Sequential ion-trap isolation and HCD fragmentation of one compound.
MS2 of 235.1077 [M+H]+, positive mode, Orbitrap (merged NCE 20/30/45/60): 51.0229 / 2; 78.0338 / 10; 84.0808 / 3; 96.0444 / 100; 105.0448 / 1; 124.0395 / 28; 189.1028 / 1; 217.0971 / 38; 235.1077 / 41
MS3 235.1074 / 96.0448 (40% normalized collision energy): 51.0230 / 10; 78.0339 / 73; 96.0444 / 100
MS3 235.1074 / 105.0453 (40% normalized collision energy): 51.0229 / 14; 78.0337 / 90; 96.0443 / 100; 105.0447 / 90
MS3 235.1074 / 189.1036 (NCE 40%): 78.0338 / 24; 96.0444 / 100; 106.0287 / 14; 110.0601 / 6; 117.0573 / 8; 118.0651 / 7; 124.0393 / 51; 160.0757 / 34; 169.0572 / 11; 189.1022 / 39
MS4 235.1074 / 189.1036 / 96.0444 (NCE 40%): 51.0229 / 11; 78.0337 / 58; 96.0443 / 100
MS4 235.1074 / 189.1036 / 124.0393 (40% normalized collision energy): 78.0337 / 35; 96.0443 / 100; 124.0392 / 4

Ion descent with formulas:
C12H15N2O3+, minus C7H9NO2 gives C5H6NO+
C12H15N2O3+, minus C6H10O3 gives C6H5N2+
C12H15N2O3+, minus CH2O2 gives C11H13N2O+, minus C6H7N gives C5H6NO+
What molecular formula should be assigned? C12H14N2O3
Candidate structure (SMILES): O=C(O)C1CCCN(C(=O)c2ccccn2)C1
